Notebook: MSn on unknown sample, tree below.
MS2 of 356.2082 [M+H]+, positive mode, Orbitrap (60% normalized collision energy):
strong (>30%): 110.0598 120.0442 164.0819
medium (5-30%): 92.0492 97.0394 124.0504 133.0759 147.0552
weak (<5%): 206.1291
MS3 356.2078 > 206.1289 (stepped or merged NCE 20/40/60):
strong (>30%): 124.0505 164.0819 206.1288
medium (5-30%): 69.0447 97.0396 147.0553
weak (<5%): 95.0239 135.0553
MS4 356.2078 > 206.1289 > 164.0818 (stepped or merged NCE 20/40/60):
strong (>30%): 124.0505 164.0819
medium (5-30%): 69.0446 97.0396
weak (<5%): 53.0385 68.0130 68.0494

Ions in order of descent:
C19H26N5O2+ -(C8H10N2O)-> C11H16N3O+ -(C3H6)-> C8H10N3O+
Determine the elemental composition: C19H25N5O2
Which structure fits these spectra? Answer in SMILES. O(CCC)c1nccnc1N1CCC(N(C)C(=O)c2ccc(C)nc2)C1
Any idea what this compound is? N,6-DIMETHYL-N-[1-(3-PROPOXYPYRAZIN-2-YL)PYRROLIDIN-3-YL]PYRIDINE-3-CARBOXAMIDE
